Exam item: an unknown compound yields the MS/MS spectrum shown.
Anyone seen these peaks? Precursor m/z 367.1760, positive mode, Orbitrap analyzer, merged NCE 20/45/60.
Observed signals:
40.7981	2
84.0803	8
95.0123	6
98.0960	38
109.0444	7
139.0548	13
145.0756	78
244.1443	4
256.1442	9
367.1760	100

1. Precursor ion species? [M+H]+
2. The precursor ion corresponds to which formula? C20H23N4O3+
3. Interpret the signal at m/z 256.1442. C15H18N3O+
4. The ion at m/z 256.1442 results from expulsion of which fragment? C5H5NO2
5. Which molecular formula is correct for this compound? C20H22N4O3
6. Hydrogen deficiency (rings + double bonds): 12
7. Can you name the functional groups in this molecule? amide; benzene ring; piperidine; furan; imidazole
8. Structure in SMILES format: O=C(NCc1nc2ccccc2n1CC(=O)N1CCCCC1)c1ccco1
